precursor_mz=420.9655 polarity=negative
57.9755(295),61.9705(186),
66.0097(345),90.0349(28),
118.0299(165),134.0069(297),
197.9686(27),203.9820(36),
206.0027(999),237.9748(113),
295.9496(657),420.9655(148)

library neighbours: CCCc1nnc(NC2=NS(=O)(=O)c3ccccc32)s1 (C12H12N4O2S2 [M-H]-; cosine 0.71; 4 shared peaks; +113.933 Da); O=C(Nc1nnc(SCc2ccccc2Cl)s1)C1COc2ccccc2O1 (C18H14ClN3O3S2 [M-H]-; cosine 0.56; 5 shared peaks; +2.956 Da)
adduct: [M-H]-
formula: C16H11ClN4O2S3
fragments: 295.9496 C9H4N4O2S3-; 203.9820 C9H4N2S2-; 61.9705 NOS-
rdbe: 13
smiles: O=S1(=O)N=C(Nc2nnc(SCc3ccccc3Cl)s2)c2ccccc21
instrument: Orbitrap ID-X, MSn scans merged into one pseudo-MS2
collision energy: NCE 20/30/40/60 merged
